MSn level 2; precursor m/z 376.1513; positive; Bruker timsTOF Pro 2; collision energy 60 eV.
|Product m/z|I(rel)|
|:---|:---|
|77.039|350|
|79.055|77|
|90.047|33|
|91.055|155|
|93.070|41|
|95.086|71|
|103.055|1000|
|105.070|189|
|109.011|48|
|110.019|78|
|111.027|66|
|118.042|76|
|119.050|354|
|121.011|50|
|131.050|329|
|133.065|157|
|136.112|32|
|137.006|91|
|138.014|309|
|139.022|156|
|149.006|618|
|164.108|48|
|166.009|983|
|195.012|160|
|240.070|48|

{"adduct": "[M+H]+", "candidate_formulas": "C16H23F2N3O3S (+3.2 ppm), C12H23F2N3O8 (-3.5 ppm), C17H16F3N7 (+5.6 ppm); 90 CHNOPSFCl formulas within 10 ppm", "formula": "C16H23F2N3O3S", "smiles": "Cc1cc(C(=O)N2CCNCC2C(F)F)cc(S(=O)(=O)N(C)C)c1C"}
